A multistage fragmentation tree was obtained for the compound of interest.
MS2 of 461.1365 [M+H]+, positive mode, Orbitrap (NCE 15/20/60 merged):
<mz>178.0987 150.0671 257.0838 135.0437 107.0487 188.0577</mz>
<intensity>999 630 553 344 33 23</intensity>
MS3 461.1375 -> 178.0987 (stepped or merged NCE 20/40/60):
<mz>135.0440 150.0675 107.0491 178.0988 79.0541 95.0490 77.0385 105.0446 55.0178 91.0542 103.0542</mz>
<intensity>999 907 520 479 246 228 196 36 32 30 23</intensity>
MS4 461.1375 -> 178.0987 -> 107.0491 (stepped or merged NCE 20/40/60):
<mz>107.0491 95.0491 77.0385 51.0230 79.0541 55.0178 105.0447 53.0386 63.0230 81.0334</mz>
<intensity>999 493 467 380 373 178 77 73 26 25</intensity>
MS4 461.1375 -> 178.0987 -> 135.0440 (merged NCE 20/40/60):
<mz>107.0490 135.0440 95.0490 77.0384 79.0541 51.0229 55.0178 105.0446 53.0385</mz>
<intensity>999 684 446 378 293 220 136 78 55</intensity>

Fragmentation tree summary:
C22H25N2O7S+ -(C11H11N2O5S)-> C11H14O2+ -(C4H7O)-> C7H7O+
C22H25N2O7S+ -(C11H11N2O5S)-> C11H14O2+ -(C3H7)-> C8H7O2+
Which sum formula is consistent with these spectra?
C22H24N2O7S
Compound:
Apremilast
Structure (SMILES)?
CCOc1cc(C(CS(C)(=O)=O)N2C(=O)c3cccc(NC(C)=O)c3C2=O)ccc1OC
